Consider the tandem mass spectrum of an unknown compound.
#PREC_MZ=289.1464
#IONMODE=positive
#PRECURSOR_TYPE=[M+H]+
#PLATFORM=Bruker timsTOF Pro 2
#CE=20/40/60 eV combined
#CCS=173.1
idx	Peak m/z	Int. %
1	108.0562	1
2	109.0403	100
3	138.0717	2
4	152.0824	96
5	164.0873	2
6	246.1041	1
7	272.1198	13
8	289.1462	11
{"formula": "C15H17FN4O", "smiles": "Cn1nccc1C(=O)N1CCNCC1c1cccc(F)c1", "name": "2-(3-fluorophenyl)-1-(1-methyl-1H-pyrazole-5-carbonyl)piperazine"}
